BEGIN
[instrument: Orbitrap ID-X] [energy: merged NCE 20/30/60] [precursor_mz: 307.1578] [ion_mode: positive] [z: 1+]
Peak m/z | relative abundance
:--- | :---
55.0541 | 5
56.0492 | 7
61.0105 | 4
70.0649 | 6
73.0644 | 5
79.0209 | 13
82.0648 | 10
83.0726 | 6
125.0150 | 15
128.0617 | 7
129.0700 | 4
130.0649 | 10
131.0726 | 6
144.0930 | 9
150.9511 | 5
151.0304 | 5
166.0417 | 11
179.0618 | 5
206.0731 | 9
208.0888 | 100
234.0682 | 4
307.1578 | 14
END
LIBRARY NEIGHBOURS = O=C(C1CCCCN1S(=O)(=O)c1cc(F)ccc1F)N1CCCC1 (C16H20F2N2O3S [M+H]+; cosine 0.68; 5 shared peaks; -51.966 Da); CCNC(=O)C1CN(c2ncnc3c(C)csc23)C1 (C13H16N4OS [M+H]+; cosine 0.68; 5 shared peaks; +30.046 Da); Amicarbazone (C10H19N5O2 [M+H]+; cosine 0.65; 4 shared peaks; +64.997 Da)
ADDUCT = [M+H-H2O]+
CANDIDATE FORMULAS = C14H26ClFN2O3 (-1.6 ppm), C17H25ClN2O2 (+2.0 ppm), C16H25N2O3P (+2.5 ppm), C15H21FN4O3 (+4.1 ppm), C13H23F3N4S (+4.7 ppm); 16 CHNOPSFCl formulas within 5 ppm
FORMULA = C17H25ClN2O2
FRAGMENTS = 208.0888 C12H15ClN+; 206.0731 C12H13ClN+; 166.0417 C9H9ClN+; 125.0150 C7H6Cl+; 82.0648 C5H8N+
DIAGNOSTIC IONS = 125.0150 = chlorobenzyl
SMILES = CC(C)CNC(=O)N1CCC(C(O)c2ccc(Cl)cc2)CC1
